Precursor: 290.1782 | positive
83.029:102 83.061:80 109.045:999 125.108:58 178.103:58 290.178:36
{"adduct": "[M+H]+", "formula": "C15H20FN5", "precursor_ion": "C15H21FN5+", "diagnostic_ions": "109.045 = fluorobenzyl", "groups": "tertiary amine, benzene ring, aryl fluoride", "smiles": "CCCn1nnnc1CN(Cc1ccc(F)cc1)C1CC1", "instrument": "Bruker timsTOF Pro 2", "collision_energy": "stepped 20/40/60 eV", "ccs": "169.8"}
